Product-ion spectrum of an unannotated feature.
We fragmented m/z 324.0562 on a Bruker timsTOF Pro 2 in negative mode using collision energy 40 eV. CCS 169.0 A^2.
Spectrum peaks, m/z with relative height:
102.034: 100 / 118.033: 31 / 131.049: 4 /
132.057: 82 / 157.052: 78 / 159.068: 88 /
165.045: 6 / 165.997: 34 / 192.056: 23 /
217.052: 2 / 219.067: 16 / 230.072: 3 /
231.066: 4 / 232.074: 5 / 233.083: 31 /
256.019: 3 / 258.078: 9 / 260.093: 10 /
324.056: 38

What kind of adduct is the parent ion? [M-H]-. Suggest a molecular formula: C15H11N5O2S. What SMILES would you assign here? N#Cc1cccc(S(=O)(=O)Nc2cccnc2-n2cccn2)c1.
